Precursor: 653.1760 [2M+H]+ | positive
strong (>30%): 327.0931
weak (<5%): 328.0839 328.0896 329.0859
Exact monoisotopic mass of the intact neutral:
326.0849
Deduce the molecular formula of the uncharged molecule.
C13H15FN4O3S
MS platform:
Bruker timsTOF Pro 2
Energy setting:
20 eV
CCS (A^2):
229.5
